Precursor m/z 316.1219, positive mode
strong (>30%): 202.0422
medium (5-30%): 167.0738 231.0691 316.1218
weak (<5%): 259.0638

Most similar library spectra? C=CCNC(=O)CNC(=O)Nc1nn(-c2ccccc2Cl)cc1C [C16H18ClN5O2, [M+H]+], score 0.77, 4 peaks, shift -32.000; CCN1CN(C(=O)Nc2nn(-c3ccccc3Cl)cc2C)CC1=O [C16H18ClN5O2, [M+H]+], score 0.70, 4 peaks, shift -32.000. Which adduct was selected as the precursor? [M+H]+. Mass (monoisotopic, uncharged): 315.1138. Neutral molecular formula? C17H18ClN3O. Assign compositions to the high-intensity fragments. 231.0691 C13H12ClN2+; 202.0422 C12H9ClN+; 167.0738 C12H9N+. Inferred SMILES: c1ccnc(C(NCC(=O)NC2CC2)c2cccc(Cl)c2)c1. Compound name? 2-{[(3-chlorophenyl)(pyridin-2-yl)methyl]amino}-N-cyclopropylacetamide. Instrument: Bruker timsTOF Pro 2. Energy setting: 20 eV. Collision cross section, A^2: 175.8.
